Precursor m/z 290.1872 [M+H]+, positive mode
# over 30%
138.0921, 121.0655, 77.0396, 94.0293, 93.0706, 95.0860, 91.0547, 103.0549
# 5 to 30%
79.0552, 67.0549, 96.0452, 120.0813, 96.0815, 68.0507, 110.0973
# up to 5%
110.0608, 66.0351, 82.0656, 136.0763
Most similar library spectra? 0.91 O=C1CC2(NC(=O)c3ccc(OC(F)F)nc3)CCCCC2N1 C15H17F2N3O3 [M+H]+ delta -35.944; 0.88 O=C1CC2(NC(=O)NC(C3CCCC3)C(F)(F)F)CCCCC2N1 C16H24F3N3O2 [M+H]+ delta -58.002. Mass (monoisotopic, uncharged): 289.1790. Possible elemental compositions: C16H23N3O2 (+3.1 ppm), C15H28ClNO2 (-3.2 ppm), C9H20FN9O (+8.4 ppm), C13H27N3O2S (-8.6 ppm), C11H21F2N7 (-9.4 ppm); 10 CHNOPSFCl formulas within 10 ppm. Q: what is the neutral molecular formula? C16H23N3O2. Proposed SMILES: CC(C)n1cccc1C(=O)NC12CCCCC1NC(=O)C2. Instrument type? Bruker timsTOF Pro 2. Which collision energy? 60 eV. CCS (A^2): 172.5.
